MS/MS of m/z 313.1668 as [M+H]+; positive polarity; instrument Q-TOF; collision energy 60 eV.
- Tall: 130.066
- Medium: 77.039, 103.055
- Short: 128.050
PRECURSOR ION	C17H21N4O2+
DIAGNOSTIC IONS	77.039 = phenyl
FORMULA	C17H20N4O2
RDBE	10
GROUPS	tertiary amine, benzene ring, indole, morpholine
SMILES	Cc1noc(C2CN(Cc3cccc4[nH]ccc34)CC(C)O2)n1
